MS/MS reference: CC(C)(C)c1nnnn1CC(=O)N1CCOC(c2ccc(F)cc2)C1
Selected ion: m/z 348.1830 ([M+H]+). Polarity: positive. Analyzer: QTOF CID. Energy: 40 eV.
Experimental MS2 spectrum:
over 30%: 86.0610	109.0455	123.0612	164.0880	194.0983. 5 to 30%: 85.0531	103.0549	135.0613	136.0568	147.0612	149.0646	152.0879	162.0720	180.0826	222.0932. up to 5%: 135.0486	148.0572	176.0881.
Collision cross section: 191.1
